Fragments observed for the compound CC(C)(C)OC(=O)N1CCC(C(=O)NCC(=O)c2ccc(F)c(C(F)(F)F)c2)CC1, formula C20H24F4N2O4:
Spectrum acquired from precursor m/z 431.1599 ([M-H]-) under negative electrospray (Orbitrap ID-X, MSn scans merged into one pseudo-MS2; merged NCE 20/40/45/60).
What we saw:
[331.1070,100] C15H15F4N2O2-|[163.0175,96] C7H3F4-|[431.1595,86] C20H23F4N2O4-|[143.0114,65] C7H2F3-|[220.0386,57] C9H6F4NO-|[167.0822,33] C8H11N2O2-|[92.9958,26]|[41.9983,23] CNO-|[180.0263,23] C9H4F2NO-|[304.0962,20] C14H14F4NO2-|[73.0083,17] C6H-|[200.0326,15] C9H5F3NO-|[303.1121,14] C14H15F4N2O-|[116.9958,12]|[160.0204,9] C9H3FNO-|[68.9957,8] CF3-
